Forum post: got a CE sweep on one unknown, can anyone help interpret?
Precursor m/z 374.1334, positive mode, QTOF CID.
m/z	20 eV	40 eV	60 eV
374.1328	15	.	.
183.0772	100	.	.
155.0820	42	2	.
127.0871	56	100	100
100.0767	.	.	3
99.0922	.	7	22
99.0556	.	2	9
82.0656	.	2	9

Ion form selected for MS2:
[M+H]+
Assigned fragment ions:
155.0820 C7H11N2O2+; 127.0871 C6H11N2O+; 99.0922 C5H11N2+
Which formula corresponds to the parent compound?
C16H18F3N3O4
What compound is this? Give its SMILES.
CCN1CCN(CC(=O)Nc2cccc(OCC(F)(F)F)c2)C(=O)C1=O
Proper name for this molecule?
2-(4-ethyl-2,3-dioxopiperazin-1-yl)-N-[3-(2,2,2-trifluoroethoxy)phenyl]acetamide
